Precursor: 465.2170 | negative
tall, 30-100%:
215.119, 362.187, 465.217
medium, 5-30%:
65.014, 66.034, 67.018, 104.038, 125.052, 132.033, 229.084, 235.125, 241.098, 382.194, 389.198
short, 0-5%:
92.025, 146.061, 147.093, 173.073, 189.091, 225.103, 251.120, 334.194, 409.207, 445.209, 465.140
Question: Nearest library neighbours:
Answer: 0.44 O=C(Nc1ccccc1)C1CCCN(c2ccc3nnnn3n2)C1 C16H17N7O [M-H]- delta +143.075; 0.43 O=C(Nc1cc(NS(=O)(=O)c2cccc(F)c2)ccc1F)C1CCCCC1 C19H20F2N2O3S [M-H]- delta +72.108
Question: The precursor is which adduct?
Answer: [M-H]-
Question: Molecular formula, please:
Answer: C23H27FN8O2
Question: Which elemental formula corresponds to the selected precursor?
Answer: C23H26FN8O2-
Question: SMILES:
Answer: N(C(=O)C1CCCCC1)c1cc(NC(=O)C2CCN(c3ccc4nnnn4n3)CC2)ccc1F
Question: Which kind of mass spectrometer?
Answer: Orbitrap ID-X
Question: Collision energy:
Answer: NCE 20/30/60 merged
